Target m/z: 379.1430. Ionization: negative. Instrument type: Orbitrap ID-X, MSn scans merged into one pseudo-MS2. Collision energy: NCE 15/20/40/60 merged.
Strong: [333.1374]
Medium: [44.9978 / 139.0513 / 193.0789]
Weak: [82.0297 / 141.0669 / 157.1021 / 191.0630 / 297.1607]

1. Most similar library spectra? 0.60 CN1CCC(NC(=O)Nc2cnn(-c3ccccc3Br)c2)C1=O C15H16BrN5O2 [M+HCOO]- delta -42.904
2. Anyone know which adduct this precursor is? [M+HCOO]-
3. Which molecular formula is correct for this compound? C18H23ClN2O2
4. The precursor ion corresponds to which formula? C19H24ClN2O4-
5. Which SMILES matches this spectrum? O=C1CCC(C(=O)NCC2(c3ccc(Cl)cc3)CCCCC2)N1
